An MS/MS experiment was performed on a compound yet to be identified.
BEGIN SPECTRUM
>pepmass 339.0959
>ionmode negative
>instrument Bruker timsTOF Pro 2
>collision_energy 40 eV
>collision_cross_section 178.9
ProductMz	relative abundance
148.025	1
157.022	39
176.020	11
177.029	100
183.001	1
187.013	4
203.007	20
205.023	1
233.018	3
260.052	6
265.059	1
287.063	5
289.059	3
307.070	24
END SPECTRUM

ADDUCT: [M-H]-
FORMULA: C16H15F3N2O3
SMILES: COC(Cc1ccccc1)C(=O)Nc1cc(C(F)(F)F)c[nH]c1=O
